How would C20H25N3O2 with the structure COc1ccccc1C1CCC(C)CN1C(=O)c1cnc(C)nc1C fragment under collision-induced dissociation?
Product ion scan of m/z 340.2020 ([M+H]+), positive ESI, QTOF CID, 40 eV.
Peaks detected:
MZ  RA  annotation
204.139  100  C13H18NO+
135.056  93  C7H7N2O+
137.072  25  C7H9N2O+
121.065  23  C8H9O+
147.081  23  C10H11O+
94.029  17
174.092  13  C11H12NO+
107.061  13  C6H7N2+
96.045  13  C5H6NO+
206.154  11  C13H20NO+
91.055  10  C7H7+
